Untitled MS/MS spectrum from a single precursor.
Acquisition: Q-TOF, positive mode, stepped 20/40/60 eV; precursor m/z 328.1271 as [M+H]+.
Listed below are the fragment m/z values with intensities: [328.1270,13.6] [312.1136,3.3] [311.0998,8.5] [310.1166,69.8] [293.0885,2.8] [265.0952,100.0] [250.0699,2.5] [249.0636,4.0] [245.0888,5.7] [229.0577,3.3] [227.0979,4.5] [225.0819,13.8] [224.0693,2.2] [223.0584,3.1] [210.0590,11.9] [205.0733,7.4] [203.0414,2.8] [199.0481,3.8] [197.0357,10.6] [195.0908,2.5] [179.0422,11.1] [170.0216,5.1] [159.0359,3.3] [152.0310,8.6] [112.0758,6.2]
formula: C15H16F3N3O2
smiles: N#Cc1ccc(N2CCCC(O)(CC(N)=O)C2)c(C(F)(F)F)c1
